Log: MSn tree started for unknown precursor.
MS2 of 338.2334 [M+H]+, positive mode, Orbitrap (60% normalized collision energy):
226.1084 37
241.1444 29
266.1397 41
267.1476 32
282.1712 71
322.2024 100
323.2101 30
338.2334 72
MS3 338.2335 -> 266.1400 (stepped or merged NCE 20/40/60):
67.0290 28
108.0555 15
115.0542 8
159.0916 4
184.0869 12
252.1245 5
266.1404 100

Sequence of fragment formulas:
C20H28N5+ -(C5H12)-> C15H16N5+
Formula: C20H27N5
Smiles: CC(C)(C)c1ccc(-c2nc3nc(C)cc(NCCCC)n3n2)cc1
Name: N-butyl-2-(4-tert-butylphenyl)-5-methyl-[1,2,4]triazolo[1,5-a]pyrimidin-7-amine
